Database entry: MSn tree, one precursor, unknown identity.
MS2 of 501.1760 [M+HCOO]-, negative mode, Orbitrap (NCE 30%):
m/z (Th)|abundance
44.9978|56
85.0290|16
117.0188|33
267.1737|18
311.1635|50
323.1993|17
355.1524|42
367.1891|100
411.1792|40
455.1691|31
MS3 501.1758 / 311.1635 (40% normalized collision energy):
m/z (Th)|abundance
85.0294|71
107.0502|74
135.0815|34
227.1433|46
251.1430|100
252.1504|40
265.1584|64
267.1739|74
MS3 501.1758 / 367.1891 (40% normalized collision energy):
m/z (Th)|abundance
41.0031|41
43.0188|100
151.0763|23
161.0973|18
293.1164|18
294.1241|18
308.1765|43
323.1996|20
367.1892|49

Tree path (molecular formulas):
C26H29O10-, minus C6H6O7 gives C20H23O3-
C26H29O10-, minus C3H2O6 gives C23H27O4-
- Based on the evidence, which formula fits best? C25H28O8
- Which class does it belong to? Organoheterocyclic compounds > Furopyrans
- Suggested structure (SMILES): C=C1C2(C=CC(=O)OC2(C)C)CCC2(C)C13OC14C(=O)OC(C)(C(=C)C12C(=O)OC4C)C3O
- Assigned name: Dehydroaustinol
